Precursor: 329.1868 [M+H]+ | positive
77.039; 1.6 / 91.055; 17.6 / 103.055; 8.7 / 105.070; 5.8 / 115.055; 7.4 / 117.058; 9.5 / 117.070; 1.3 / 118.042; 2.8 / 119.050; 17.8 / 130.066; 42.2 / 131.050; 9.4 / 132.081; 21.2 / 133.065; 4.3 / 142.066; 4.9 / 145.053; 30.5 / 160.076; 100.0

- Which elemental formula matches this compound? C19H24N2O3
- Product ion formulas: 160.076 C10H10NO+; 145.053 C9H7NO+; 130.066 C9H8N+
- In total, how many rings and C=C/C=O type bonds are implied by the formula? 9
- SMILES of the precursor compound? O=C(CN1CCc2ccccc2C1=O)N1CCC2(CCCOC2)C1
- Instrument: Bruker timsTOF Pro 2
- Energy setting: 60 eV
